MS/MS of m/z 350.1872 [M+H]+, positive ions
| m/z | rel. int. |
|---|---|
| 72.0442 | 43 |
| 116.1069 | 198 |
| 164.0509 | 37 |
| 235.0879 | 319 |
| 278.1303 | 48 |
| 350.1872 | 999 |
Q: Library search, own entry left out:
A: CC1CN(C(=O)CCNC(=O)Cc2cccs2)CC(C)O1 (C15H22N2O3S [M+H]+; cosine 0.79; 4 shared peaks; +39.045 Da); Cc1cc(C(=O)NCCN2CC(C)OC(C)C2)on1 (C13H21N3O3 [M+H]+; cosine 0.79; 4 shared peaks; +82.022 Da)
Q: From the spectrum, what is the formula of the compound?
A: C18H24FN3O3
Q: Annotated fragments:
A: 278.1303 C14H17FN3O2+, 235.0879 C12H12FN2O2+, 164.0509 C9H7FNO+, 116.1069 C6H14NO+, 72.0442 C3H6NO+
Q: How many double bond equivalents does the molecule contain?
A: 8
Q: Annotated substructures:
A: amide, lactam, tertiary amine, benzene ring, morpholine, aryl fluoride
Q: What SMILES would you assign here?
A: CC1(C)CN(CCNC(=O)C2CC(=O)Nc3cc(F)ccc32)CCO1
Q: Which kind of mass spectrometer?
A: Orbitrap ID-X
Q: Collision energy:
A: NCE 20
